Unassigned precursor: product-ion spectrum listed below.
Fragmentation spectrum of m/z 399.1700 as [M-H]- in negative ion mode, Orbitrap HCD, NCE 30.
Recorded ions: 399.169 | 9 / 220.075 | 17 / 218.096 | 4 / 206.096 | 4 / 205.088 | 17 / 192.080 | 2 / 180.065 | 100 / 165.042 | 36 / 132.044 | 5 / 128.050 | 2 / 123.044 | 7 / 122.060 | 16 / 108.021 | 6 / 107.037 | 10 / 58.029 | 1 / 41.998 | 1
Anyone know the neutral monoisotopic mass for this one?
400.1787
Precursor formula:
C25H23N2O3-
Interpreted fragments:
220.075 C15H10NO-; 180.065 C9H10NO3-; 165.042 C8H7NO3-; 123.044 C7H7O2-; 122.060 C7H8NO-
Assignment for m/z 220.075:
C15H10NO-
m/z 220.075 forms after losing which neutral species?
C10H13NO2
From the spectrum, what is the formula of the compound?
C25H24N2O3
Calc. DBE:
15
Which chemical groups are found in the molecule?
amide, methoxy, benzene ring, indole
Structure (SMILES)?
COc1ccc(OCC(=O)NCC(c2ccccc2)c2c[nH]c3ccccc23)cc1
